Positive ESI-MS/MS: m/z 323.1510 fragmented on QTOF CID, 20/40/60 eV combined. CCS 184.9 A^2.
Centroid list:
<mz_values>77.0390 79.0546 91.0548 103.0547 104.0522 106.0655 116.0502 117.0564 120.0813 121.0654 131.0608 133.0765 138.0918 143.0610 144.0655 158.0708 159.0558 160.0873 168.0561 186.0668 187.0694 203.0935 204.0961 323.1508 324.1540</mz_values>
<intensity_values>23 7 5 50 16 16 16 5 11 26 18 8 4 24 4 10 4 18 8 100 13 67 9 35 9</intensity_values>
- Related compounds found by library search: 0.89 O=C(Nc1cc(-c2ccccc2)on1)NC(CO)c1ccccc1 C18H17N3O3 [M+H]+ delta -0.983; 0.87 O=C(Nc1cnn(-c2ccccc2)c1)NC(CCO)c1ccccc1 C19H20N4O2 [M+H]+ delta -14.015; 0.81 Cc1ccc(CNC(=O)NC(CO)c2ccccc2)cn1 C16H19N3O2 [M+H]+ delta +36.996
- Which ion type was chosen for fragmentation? [M+H]+
- Formula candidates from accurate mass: C12H24Cl2N6 (-0.7 ppm), C7H21ClF2N8O2 (-2.1 ppm), C18H18N4O2 (+2.3 ppm), C10H22N6O4S (+4.3 ppm); 39 CHNOPSFCl formulas within 10 ppm
- What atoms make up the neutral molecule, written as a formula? C18H18N4O2
- Interpreted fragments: 203.0935 C10H11N4O+; 186.0668 C10H8N3O+; 143.0610 C9H7N2+; 121.0654 C8H9O+; 103.0547 C8H7+
- The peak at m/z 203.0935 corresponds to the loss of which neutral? C8H8O
- Class-specific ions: 77.0390 = phenyl
- Substructure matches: alcohol; urea; benzene ring; pyrazole
- Top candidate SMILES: OCC(NC(=O)Nc1cnn(-c2ccccc2)c1)c1ccccc1
- Compound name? 1-[(1S)-2-hydroxy-1-phenylethyl]-3-(1-phenyl-1H-pyrazol-4-yl)urea
